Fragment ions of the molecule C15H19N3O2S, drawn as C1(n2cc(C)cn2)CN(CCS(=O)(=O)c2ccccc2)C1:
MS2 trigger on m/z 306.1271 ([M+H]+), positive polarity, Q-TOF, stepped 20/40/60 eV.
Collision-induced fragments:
(68.0496,0.08) = C4H6N+,
(77.0386,0.28) = C6H5+,
(82.0651,0.20) = C5H8N+,
(121.0764,0.20) = C7H9N2+,
(141.0010,0.09) = C6H5O2S+,
(224.0746,0.44) = C11H14NO2S+,
(306.1276,1.00) = C15H20N3O2S+
